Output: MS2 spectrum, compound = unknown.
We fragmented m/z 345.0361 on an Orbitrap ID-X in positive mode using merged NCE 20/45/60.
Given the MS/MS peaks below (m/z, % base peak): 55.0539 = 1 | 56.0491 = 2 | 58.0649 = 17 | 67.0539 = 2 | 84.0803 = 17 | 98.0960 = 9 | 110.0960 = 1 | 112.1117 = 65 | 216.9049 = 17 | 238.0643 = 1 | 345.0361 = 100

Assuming [M+H]+, what neutral mass results? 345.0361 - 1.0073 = 344.0288 Da.
Elemental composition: C14H18BrClN2O, -0.8 ppm, RDBE 6.
Breaking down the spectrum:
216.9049 C7H3BrClO+, loss of C7H16N2
112.1117 C7H14N+, loss of C7H5BrClNO
98.0960 C6H12N+, loss of C8H7BrClNO
84.0803 C5H10N+, loss of C9H9BrClNO
58.0649 C3H8N+, loss of C11H11BrClNO
So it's CCN1CCCC1CNC(=O)c1cc(Br)ccc1Cl, which fits C14H18BrClN2O.
